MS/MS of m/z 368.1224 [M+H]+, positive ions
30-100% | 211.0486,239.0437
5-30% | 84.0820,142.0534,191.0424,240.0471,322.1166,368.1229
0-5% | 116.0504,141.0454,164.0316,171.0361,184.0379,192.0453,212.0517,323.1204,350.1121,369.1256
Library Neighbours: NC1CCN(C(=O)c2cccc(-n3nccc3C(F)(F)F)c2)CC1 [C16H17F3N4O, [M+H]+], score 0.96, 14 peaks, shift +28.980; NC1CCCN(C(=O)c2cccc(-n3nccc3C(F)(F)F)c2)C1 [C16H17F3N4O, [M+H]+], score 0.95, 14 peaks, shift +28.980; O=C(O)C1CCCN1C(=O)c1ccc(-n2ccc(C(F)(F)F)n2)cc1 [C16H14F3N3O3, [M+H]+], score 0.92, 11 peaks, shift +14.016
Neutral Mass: 367.1144
Formula: C17H16F3N3O3
Fragments: 322.1166 C16H15F3N3O+; 239.0437 C11H6F3N2O+; 211.0486 C10H6F3N2+; 84.0820 C5H10N+
Smiles: O=C(O)C1CCCCN1C(=O)c1cccc(-n2ccc(C(F)(F)F)n2)c1
Name: (2R)-1-{3-[3-(trifluoromethyl)-1H-pyrazol-1-yl]benzoyl}piperidine-2-carboxylic acid
Instrument: Bruker timsTOF Pro 2
Collision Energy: 20/40/60 eV combined
Ccs: 183.8
